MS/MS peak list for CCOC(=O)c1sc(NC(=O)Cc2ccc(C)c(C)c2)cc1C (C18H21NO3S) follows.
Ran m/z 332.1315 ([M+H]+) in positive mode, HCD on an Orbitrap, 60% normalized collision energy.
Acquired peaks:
186.0584	9
158.0270	20
140.0163	14
125.0416	4
119.0853	100
114.0370	63
113.0292	83
112.0213	3
109.0884	13
108.0806	3
97.0105	3
94.0649	12
91.0540	8
81.0571	52
80.0493	6
